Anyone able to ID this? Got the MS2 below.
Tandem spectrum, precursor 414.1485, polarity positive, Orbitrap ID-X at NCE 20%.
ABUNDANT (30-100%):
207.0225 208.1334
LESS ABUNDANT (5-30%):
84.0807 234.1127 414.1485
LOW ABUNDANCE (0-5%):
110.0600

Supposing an [M+H]+ ion, M works out to 414.1485 - 1.0073 = 413.1412 Da.
Taking C21H23N3O4S from the 84 candidates at 5 ppm (+0.7 ppm error, RDBE 12).
Fragments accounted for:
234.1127 C13H16NO3+, loss of C8H8N2OS
208.1334 C12H18NO2+, loss of C9H6N2O2S
207.0225 C9H7N2O2S+, loss of C12H17NO2
84.0807 C5H10N+, loss of C16H14N2O4S; tetrahydropyridinium (piperidine type)
Possible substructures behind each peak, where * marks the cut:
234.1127 *C(=O)N1CCC(Oc2ccc(OC)cc2)CC1
208.1334 *N1CCC(Oc2ccc(OC)cc2)CC1
207.0225 *C(=O)Nc1nc2c(OC)cccc2s1
84.0807 *C1CCN(*)CC1
Match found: C21H23N3O4S / COc1ccc(OC2CCN(C(=O)Nc3nc4c(OC)cccc4s3)CC2)cc1
